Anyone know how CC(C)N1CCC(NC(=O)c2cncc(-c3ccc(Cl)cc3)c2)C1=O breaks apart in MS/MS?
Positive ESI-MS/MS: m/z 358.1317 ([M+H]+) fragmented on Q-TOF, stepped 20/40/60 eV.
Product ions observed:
strong (>30%): 188.0269 [C11H7ClN+] 216.0227 [C12H7ClNO+] 340.1226 [C19H19ClN3O+] 358.1323 [C19H21ClN3O2+]
medium (5-30%): 126.0923 [C7H12NO+] 153.0582 [C11H7N+] 259.0640 [C14H12ClN2O+]
Collision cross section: 198.2
